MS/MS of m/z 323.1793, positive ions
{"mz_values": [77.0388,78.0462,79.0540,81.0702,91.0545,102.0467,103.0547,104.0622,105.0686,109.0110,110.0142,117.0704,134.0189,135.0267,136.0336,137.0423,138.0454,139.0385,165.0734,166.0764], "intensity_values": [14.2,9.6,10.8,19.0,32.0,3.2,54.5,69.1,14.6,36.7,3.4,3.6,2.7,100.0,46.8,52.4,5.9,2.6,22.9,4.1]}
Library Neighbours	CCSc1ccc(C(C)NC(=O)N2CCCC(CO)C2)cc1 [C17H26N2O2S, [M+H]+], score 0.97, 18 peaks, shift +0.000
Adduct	[M+H]+
Neutral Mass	322.1715
Formula	C17H26N2O2S
Diagnostic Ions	91.0545 = benzyl/tropylium; 77.0388 = phenyl
Name	1-{1-[4-(ethylsulfanyl)phenyl]ethyl}-3-[(3-hydroxycyclopentyl)methyl]urea
Smiles	CCSc1ccc(C(C)NC(=O)NCC2CCC(O)C2)cc1
Instrument	Bruker timsTOF Pro 2
Collision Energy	60 eV
Ccs	183.0
